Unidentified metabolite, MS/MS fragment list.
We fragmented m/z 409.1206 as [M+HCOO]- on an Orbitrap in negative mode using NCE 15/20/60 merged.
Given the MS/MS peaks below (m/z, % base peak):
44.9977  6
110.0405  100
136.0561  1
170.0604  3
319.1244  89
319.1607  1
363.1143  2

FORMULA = C21H17FN2O3
GROUPS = amide; carbamate; benzene ring; aryl fluoride
SMILES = O=C(NCC1CN(c2ccc(F)cc2)C(=O)O1)c1cccc2ccccc12
